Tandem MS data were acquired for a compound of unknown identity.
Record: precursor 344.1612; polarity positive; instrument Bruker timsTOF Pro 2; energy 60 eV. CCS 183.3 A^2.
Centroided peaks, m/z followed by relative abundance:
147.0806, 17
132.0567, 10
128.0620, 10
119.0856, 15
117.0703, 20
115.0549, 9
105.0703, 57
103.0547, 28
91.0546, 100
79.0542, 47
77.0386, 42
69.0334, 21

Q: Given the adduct [M+H]+, what is the neutral mass? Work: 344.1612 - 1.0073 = 343.1539 Da.
Of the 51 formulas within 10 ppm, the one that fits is C18H21N3O4 (+2.1 ppm, RDBE 10).
Going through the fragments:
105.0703 C8H9+, loss of C10H13N3O4
103.0547 C8H7+, loss of C10H15N3O4
91.0546 C7H7+, loss of C11H15N3O4
79.0542 C6H7+, loss of C12H15N3O4
77.0386 C6H5+, loss of C12H17N3O4
Conclusion: 4-(2,5-dicyclopropylfuran-3-carbonyl)-2-(5-methyl-1,3,4-oxadiazol-2-yl)morpholine, C18H21N3O4, Cc1nnc(C2CN(C(=O)c3cc(C4CC4)oc3C3CC3)CCO2)o1.
